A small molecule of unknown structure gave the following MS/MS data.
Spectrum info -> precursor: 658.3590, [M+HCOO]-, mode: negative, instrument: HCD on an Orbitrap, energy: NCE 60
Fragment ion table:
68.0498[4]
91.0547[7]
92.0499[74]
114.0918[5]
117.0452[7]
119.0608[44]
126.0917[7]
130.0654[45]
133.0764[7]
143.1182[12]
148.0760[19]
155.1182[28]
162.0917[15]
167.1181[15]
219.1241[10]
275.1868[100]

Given [M+HCOO]-, one obtains M = 658.3590 - 44.9982 = 613.3608 Da.
5 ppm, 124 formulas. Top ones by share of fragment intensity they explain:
C30H52ClN5O6 +0.3 ppm, 100%
C29H52N5O7P +0.6 ppm, 100%
C34H46F3N5O2 +0.7 ppm, 100%
C36H47N5O4 -3.3 ppm, 100%
Equal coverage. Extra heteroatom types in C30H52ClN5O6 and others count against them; C36H47N5O4 stands (-3.3 ppm, RDBE 16).
Product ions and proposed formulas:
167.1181 C9H15N2O-, loss of C28H33N3O5
162.0917 C10H12NO-, loss of C27H36N4O5
155.1182 C8H15N2O-, loss of C29H33N3O5
148.0760 C9H10NO-, loss of C28H38N4O5
130.0654 C9H8N-, loss of C28H40N4O6
119.0608 C7H7N2-, loss of C30H41N3O6
92.0499 C6H6N-, loss of C31H42N4O6
Q: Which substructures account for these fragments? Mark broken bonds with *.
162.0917 *CC(Cc1ccccc1)C(=O)N*
148.0760 *NC1c2ccccc2CC1O
130.0654 *NC1c2ccccc2CC1*
92.0499 *Cc1cccnc1
Identity: indinavir, C36H47N5O4, structure CC(C)(C)NC(=O)C1CN(Cc2cccnc2)CCN1CC(O)CC(Cc1ccccc1)C(=O)NC1c2ccccc2CC1O.
